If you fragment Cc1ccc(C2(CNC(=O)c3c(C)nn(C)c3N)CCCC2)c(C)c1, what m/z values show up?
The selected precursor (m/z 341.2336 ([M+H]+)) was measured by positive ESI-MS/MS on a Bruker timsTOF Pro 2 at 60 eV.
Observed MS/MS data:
77.0393 41 C6H5+
91.0549 215 C7H7+
103.0546 52 C8H7+
104.0620 47 C8H8+
111.0558 68
111.0796 374 C7H11O+
117.0703 84 C9H9+
119.0861 834 C9H11+
122.0591 59 C7H8NO+
123.0433 44 C5H5N3O+
137.0828 126 C6H9N4+
138.0669 999 C6H8N3O+
